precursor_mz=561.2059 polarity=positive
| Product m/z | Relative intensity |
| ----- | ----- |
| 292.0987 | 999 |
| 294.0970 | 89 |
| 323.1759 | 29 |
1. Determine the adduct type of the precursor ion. [2M+Na]+
2. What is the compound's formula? C13H19NO3S
3. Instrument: Bruker timsTOF Pro 2
4. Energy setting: 20/40/60 eV combined
5. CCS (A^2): 236.8
